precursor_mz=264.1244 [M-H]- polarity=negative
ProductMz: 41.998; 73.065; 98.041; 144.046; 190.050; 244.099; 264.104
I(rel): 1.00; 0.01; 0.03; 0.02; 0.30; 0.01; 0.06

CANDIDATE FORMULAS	C14H19NO4 (+1.0 ppm), C12H21F2NOS (+1.8 ppm), C9H20ClN5O2 (+4.2 ppm); 8 CHNOPSFCl formulas within 5 ppm
FORMULA	C14H19NO4
FRAGMENTS	190.050 C10H8NO3-; 41.998 CNO-
DIAGNOSTIC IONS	41.998 = cyanate
GROUPS	carboxylic acid; carbamate; benzene ring
SMILES	CC(C)(C)OC(=O)NC(CC(=O)O)c1ccccc1
INSTRUMENT	Orbitrap ID-X
COLLISION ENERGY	NCE 20%
